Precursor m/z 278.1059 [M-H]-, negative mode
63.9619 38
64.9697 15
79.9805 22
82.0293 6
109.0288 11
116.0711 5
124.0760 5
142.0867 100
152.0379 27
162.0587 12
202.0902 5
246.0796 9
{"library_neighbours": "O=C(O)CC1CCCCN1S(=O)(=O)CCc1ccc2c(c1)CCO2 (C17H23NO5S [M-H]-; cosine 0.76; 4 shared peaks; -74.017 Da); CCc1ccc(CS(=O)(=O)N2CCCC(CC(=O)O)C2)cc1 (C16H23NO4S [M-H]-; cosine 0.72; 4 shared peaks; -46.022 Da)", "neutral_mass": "279.1140", "candidate_formulas": "C12H22FNOS2 (+1.8 ppm), C11H21NO5S (-3.1 ppm), C9H15F2N5O3 (-4.0 ppm); 12 CHNOPSFCl formulas within 5 ppm", "formula": "C11H21NO5S", "precursor_ion": "C11H20NO5S-", "fragments": "246.0796 C10H16NO4S-; 162.0587 C6H12NO2S-; 152.0379 C4H10NO3S-; 142.0867 C7H12NO2-; 109.0288 C6H5O2-; 79.9805 H2NO2S-; 64.9697 HO2S-; 63.9619 O2S-", "smiles": "C1(NS(=O)(=O)C(C)COC)CCC(C(=O)O)CC1", "instrument": "Orbitrap ID-X", "collision_energy": "45% (normalized)"}
